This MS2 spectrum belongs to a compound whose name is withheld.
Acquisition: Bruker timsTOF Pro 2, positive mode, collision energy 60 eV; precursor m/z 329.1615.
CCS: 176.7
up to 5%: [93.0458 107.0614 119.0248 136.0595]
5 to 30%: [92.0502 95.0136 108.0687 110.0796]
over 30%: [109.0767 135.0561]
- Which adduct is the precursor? [M+H]+
- Determine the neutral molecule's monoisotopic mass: 328.1535
- Precursor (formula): C17H21N4O3+
- Assign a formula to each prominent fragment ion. 135.0561 C7H7N2O+; 109.0767 C6H9N2+; 95.0136 C5H3O2+
- Calculated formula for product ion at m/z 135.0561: C7H7N2O+
- Which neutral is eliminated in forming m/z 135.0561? C10H14N2O2
- What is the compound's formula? C17H20N4O3
- Rings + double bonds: 10
- Which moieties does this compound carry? amide; urea; pyridine; piperidine; furan
- What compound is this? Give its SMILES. Cc1cnccc1NC(=O)NC1CCN(C(=O)c2ccco2)CC1
